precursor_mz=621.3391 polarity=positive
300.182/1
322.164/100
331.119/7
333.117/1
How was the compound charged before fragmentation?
[2M+Na]+
Formula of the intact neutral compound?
C16H21N5O
Instrument:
Bruker timsTOF Pro 2
Which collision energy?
20/40/60 eV combined
CCS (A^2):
227.7
